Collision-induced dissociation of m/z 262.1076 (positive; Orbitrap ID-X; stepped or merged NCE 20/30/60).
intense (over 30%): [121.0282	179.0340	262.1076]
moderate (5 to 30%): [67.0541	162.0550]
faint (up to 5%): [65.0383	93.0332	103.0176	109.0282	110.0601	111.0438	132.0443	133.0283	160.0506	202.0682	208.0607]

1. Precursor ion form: [M+H]+
2. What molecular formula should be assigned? C14H15NO4
3. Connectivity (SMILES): O=C(O)COc1ccc(C(=O)N2CC=CCC2)cc1
